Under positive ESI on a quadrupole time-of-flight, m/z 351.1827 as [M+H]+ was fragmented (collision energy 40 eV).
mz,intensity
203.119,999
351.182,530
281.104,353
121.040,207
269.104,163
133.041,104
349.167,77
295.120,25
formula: C20H22N4O2
smiles: O=C(Nc1ccc2c(c1)C(=O)NC2)c1ccc(N2CCCCCC2)nc1
